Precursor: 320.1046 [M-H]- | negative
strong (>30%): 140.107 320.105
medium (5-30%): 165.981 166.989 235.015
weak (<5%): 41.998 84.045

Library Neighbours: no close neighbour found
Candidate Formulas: C13H18F3N3OS (-1.2 ppm), C10H16F5N3O3 (+2.2 ppm), C10H19N5O5S (+3.7 ppm), C8H22ClFN5O3P (-4.4 ppm), C9H21ClFN3O6 (+4.9 ppm); 26 CHNOPSFCl formulas within 5 ppm
Formula: C13H18F3N3OS
Fragments: 166.989 C4H2F3N2S-; 165.981 C4HF3N2S-; 140.107 C8H14NO-
Diagnostic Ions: 41.998 = cyanate
Groups: amide, pyrrolidine, thiazole, trifluoromethyl
Smiles: c1(N2CCC(C(=O)NC(C)(C)C)C2)nc(C(F)(F)F)cs1
Instrument: Orbitrap ID-X
Collision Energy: stepped or merged NCE 20/30/60
